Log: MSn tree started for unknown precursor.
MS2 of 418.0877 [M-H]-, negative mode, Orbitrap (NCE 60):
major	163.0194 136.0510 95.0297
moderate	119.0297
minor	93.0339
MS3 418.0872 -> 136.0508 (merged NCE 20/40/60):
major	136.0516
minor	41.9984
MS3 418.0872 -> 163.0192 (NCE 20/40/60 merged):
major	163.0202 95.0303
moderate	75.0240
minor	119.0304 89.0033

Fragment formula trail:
C19H17FN3O5S- -(C13H11FO4S)-> C6H6N3O-
- Anyone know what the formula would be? C19H18FN3O5S
- Give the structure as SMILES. Cc1nn(C2CCS(=O)(=O)C2)c(C)c1NC(=O)c1cc(=O)c2ccc(F)cc2o1
